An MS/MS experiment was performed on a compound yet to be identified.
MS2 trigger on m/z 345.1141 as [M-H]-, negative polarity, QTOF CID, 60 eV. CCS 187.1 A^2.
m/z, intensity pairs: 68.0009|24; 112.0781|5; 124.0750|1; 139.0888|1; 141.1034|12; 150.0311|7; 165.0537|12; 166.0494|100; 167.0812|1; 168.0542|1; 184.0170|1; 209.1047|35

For [M-H]- the neutral molecule weighs 345.1141 + 1.0073 = 346.1214.
Mass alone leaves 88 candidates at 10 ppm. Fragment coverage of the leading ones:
C15H18N6O2S +0.5 ppm, 100%
C14H20ClFN4O3 +1.7 ppm, 100%
C12H16F2N6O4 +3.7 ppm, 100%
Candidates C15H18N6O2S and C12H16F2N6O4 explain the spectrum equally; C15H18N6O2S is correct (+0.5 ppm, RDBE 10).
Working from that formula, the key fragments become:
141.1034 C7H13N2O-, loss of C8H4N4OS
112.0781 C6H10NO-, loss of C9H7N5OS
68.0009 C2N2O-, loss of C13H17N4OS
Parts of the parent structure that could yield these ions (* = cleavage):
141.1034 *N1CCNC(=O)C1C(C)C
112.0781 *CNC(=O)C(*)C(C)C
Solution: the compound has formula C15H18N6O2S and SMILES CC(C)C1C(=O)NCCN1C(=O)Nc1nnc(-c2ccccn2)s1.
